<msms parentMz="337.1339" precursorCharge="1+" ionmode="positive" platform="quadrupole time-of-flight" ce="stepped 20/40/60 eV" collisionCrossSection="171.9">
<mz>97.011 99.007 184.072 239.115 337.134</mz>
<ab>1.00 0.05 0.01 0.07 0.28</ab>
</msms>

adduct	[M+H]+
formula	C15H20N4O3S
fragments	239.115 C10H15N4O3+; 97.011 C5H5S+
groups	amide, imide, tertiary amine, urea, thiophene
smiles	O=C(CN1C(=O)CNC1=O)N1CCCN(Cc2cccs2)CC1
